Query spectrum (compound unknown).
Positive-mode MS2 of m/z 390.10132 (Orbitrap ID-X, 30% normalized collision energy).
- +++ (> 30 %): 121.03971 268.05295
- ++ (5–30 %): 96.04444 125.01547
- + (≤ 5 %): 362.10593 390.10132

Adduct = [M+H]+
Neutral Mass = 389.0931
Formula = C22H16ClN3O2
Rdbe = 16
Class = N-alkylindoles
Groups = amide; ketone; benzene ring; pyridine; indole; aryl chloride
Smiles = n1ccc(NC(=O)C(=O)c2cn(Cc3ccc(Cl)cc3)c3ccccc23)cc1
Name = Indibulin
